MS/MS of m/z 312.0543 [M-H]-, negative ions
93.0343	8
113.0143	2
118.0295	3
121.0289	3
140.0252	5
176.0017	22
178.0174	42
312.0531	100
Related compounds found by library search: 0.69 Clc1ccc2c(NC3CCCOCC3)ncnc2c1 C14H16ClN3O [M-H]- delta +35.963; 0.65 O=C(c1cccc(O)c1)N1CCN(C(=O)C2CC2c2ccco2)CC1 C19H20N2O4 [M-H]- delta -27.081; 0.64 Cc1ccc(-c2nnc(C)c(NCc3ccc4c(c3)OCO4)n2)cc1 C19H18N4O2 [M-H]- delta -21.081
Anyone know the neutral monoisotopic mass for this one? 313.0618
Possible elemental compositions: C16H12ClN3O2 (-0.7 ppm), C7H14F3NO9 (-1.6 ppm), C9H17ClF4NO2P (-1.9 ppm), C11H9F2N5O4 (-2.2 ppm); 27 CHNOPSFCl formulas within 5 ppm
Formula: C16H12ClN3O2
Formula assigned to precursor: C16H11ClN3O2-
Write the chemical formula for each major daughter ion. 178.0174 C8H5ClN3-; 176.0017 C8H3ClN3-; 140.0252 C8H2N3-; 121.0289 C7H5O2-; 93.0343 C6H5O-
Which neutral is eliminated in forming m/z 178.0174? C8H6O2
Name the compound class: Benzodiazines
Q: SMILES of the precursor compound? Clc1ccc2ncnc(NCc3ccc4c(c3)OCO4)c2c1
Proposed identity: MBCQ
Instrument: Orbitrap ID-X, MSn scans merged into one pseudo-MS2
Energy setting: merged NCE 20/40/45/60
